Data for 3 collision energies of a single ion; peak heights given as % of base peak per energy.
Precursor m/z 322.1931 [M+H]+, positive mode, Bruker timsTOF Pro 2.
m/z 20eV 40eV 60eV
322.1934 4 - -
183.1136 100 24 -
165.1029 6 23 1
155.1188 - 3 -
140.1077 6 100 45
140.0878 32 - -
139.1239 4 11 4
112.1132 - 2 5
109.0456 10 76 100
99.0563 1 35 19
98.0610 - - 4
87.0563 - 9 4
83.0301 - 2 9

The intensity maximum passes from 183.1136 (C9H15N2O2+) at low energy to 109.0456 (C7H6F+) at high energy.
1. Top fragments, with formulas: 183.1136 C9H15N2O2+; 140.1077 C8H14NO+; 140.0878 C8H11FN+; 139.1239 C8H15N2+; 109.0456 C7H6F+; 99.0563 C4H7N2O+
2. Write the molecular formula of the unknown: C17H24FN3O2
3. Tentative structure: CN(Cc1ccc(F)cc1)C(=O)NCCN1CCCCCC1=O
